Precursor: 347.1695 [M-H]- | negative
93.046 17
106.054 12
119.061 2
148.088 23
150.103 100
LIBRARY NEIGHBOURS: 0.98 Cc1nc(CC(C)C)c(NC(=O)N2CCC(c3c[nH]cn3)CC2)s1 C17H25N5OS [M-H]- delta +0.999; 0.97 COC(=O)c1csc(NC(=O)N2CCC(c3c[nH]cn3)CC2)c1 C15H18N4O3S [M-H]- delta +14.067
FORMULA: C18H22F2N4O
SMILES: CC(CNC(=O)N1CCC(c2c[nH]cn2)CC1)c1ccc(F)cc1F
INSTRUMENT: Bruker timsTOF Pro 2
COLLISION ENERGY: 60 eV
CCS: 180.2
